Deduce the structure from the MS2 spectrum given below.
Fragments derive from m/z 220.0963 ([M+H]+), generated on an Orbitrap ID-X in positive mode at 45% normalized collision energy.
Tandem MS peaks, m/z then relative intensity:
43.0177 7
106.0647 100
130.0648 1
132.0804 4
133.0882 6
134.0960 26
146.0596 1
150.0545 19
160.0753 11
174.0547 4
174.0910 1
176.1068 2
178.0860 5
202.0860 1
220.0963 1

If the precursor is [M+H]+, then M = 220.0963 - 1.0073 = 219.0890 Da.
Candidates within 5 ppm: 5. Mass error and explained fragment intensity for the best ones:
C10H15F2NS -1.4 ppm, 70%
C6H14N5O2P +2.3 ppm, 45%
C12H13NO3 -2.4 ppm, 100%
No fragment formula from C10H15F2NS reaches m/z 150.0545, yet C12H13NO3 explains it as C8H8NO2+.
Given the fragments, C12H13NO3 is the most plausible formula (-2.4 ppm; RDBE 7).
What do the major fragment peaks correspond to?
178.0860 C10H12NO2+, loss of ketene (C2H2O)
160.0753 C10H10NO+, loss of C2H4O2
150.0545 C8H8NO2+, loss of C4H6O
134.0960 C9H12N+, loss of C3H2O3
133.0882 C9H11N+, loss of C3H3O3
106.0647 C7H8N+, loss of C5H6O3
43.0177 C2H3O+, loss of C10H11NO2
Substructures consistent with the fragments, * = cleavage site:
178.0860 *N1CCCc2cc(C(=O)O)ccc21
134.0960 *c1ccc2c(c1)CCCN2*
133.0882 *c1ccc2c(c1)CCCN2*
ID: CC(=O)N1CCCc2cc(C(=O)O)ccc21  FORMULA: C12H13NO3
